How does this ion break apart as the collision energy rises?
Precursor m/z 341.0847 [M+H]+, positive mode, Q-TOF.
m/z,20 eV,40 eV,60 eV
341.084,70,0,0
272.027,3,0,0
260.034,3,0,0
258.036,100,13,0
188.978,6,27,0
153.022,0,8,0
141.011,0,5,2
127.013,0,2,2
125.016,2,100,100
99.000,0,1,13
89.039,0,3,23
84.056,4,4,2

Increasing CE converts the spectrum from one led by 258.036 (C11H13ClNO2S+) to one led by 125.016 (C7H6Cl+).
What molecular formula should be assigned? C14H17ClN4O2S. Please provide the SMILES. c1ccc(Cl)c(S(=O)(=O)N2CCCC2c2nncn2C)c1C.
